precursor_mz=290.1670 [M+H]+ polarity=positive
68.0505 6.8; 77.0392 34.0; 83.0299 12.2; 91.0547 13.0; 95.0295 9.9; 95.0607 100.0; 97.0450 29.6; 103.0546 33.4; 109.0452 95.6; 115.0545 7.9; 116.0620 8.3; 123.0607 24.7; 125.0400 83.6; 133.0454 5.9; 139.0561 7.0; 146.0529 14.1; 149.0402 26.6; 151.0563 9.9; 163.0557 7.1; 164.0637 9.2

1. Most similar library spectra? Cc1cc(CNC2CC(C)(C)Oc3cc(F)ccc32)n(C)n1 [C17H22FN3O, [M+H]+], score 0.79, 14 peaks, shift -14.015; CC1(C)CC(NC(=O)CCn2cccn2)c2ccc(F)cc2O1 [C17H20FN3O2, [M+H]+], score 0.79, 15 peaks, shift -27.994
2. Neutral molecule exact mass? 289.1590
3. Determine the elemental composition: C16H20FN3O
4. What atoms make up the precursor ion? C16H21FN3O+
5. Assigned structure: Cn1cnc(CNC2CC(C)(C)Oc3ccc(F)cc32)c1
6. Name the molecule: 6-fluoro-2,2-dimethyl-N-[(1-methyl-1H-imidazol-4-yl)methyl]-3,4-dihydro-2H-1-benzopyran-4-amine
7. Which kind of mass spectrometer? Bruker timsTOF Pro 2
8. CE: 60 eV
9. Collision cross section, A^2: 165.3
